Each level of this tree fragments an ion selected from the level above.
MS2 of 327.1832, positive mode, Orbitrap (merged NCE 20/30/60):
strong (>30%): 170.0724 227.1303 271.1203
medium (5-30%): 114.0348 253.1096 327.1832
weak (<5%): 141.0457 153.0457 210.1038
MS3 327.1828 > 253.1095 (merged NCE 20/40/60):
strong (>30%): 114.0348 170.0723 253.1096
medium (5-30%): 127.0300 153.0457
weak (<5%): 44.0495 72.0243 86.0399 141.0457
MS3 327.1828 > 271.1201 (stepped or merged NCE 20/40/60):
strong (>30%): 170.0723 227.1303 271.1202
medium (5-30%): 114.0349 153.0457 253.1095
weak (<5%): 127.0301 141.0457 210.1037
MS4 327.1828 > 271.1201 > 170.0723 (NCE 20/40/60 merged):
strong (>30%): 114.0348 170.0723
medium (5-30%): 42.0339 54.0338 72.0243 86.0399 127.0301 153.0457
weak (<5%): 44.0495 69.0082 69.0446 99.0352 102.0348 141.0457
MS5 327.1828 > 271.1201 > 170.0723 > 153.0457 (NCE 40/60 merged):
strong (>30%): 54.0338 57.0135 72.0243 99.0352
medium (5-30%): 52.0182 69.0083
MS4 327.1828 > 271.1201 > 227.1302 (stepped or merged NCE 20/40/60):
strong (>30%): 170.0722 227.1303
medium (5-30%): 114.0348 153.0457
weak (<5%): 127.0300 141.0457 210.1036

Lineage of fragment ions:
C15H24FN4O3+ -(C4H10O)-> C11H14FN4O2+
C15H24FN4O3+ -(C4H8)-> C11H16FN4O3+ -(C4H7NO2)-> C7H9FN3O+ -(H3N)-> C7H6FN2O+
C15H24FN4O3+ -(C4H8)-> C11H16FN4O3+ -(CO2)-> C10H16FN4O+
1. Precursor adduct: [M+H]+
2. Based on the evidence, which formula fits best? C15H23FN4O3
3. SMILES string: Cc1nc(N(C)CC2CN(C(=O)OC(C)(C)C)C2)[nH]c(=O)c1F
